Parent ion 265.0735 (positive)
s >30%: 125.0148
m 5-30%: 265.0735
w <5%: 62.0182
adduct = [M+H]+
candidate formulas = C10H17Cl2F3 (+1.1 ppm), C13H13ClN2O2 (-1.3 ppm), C8H14Cl2N6 (+2.0 ppm), C9H11F3N4S (+2.2 ppm), C9H14FN2O4P (-4.9 ppm); 18 CHNOPSFCl formulas within 5 ppm
formula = C13H13ClN2O2
diagnostic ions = 125.0148 = chlorobenzyl
smiles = Cc1nn(Cc2ccc(Cl)cc2)c(C)c1C(=O)O
instrument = Orbitrap ID-X
collision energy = 20% (normalized)
